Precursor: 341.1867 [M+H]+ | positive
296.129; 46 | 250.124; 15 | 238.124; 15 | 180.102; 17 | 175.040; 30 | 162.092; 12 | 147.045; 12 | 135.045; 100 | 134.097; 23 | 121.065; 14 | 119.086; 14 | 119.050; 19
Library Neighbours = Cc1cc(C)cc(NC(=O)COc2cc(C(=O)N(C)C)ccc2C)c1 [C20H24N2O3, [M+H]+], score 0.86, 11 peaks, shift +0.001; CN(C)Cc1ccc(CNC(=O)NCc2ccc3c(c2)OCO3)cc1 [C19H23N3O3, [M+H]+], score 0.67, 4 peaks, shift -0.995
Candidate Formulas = C11H26FN6O3P (+1.8 ppm), C20H24N2O3 (+2.1 ppm), C10H22F6N6 (-4.7 ppm), C13H29FN4OS2 (+8.1 ppm); 41 CHNOPSFCl formulas within 10 ppm
Formula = C20H24N2O3
Precursor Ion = C20H25N2O3+
Fragments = 296.129 C18H18NO3+, 175.040 C10H7O3+, 135.045 C8H7O2+
Smiles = Cc1ccc(NC(=O)COc2cc(C(=O)N(C)C)ccc2C)cc1C
Instrument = Bruker timsTOF Pro 2
Collision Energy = 40 eV
Ccs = 183.2
